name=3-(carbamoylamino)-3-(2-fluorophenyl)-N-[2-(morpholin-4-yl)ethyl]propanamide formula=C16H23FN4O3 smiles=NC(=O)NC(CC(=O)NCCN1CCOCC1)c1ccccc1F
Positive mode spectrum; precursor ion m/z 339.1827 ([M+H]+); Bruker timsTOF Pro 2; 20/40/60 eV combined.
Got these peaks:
No.	m/z	I
1	86.0601	25
2	101.0387	7
3	114.0917	29
4	121.0452	18
5	124.0562	53
6	149.0401	36
7	157.0978	24
8	172.0765	41
9	192.0825	86
10	235.0874	11
11	252.1142	13
12	279.1508	13
13	296.1772	21
14	322.1570	25
15	339.1834	100
Collision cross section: 176.3
